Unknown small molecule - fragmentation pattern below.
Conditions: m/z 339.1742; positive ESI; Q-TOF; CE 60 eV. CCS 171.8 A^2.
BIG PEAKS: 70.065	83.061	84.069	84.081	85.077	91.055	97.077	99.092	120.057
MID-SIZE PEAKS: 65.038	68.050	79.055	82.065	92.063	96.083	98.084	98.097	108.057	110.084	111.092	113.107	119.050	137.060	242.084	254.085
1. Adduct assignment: [M+H]+
2. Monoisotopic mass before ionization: 338.1664
3. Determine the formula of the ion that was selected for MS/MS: C17H27N2O3S+
4. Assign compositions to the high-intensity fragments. 120.057 C8H8O+; 84.069 C4H8N2+; 70.065 C4H8N+
5. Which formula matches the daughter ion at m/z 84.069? C4H8N2+
6. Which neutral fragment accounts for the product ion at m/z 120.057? C9H19N2O2S
7. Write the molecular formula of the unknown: C17H26N2O3S
8. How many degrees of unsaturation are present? 6
9. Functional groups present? tertiary amine; benzene ring; piperazine
10. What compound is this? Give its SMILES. CS(=O)(=O)c1cccc(OCCN2CCN(C3CCC3)CC2)c1
